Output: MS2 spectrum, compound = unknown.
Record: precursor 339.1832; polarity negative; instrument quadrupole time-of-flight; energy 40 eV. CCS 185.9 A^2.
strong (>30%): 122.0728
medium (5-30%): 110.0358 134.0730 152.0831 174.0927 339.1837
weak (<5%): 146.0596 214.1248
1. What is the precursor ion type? [M-H]-
2. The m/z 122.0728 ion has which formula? C6H8N3-
3. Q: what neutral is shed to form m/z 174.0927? C8H11N3O
4. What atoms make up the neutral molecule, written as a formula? C19H24N4O2
5. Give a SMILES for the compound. Cc1ccc(C2CC2)c(C(=O)NCC2CCOC2c2nnc(C)[nH]2)c1
